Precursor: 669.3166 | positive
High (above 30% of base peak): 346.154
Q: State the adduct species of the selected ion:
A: [2M+Na]+
Q: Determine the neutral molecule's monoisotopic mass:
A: 323.1634
Q: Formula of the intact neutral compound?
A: C19H21N3O2
Q: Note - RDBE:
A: 11
Q: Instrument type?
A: Bruker timsTOF Pro 2
Q: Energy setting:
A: 20 eV
Q: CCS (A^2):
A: 266.7
